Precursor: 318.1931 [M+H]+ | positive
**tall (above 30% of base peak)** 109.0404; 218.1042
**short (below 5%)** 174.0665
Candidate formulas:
C16H23N5O2 (+2.0 ppm), C15H28ClN3O2 (-3.7 ppm), C11H23F4N5O (+6.1 ppm), C13H27N5O2S (-8.6 ppm), C11H21F2N9 (-9.4 ppm); 15 CHNOPSFCl formulas within 10 ppm
Molecular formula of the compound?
C16H23N5O2
Peak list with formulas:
218.1042 C10H12N5O+; 109.0404 C5H5N2O+
Product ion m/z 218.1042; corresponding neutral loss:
C6H12O
Structural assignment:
Cc1c(NC(=O)c2ccn(C)n2)c(=O)n(C2CCCCC2)n1C
What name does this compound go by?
N-(2-cyclohexyl-1,5-dimethyl-3-oxo-2,3-dihydro-1H-pyrazol-4-yl)-1-methyl-1H-pyrazole-3-carboxamide
MS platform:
Bruker timsTOF Pro 2
CE:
40 eV
CCS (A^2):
178.4
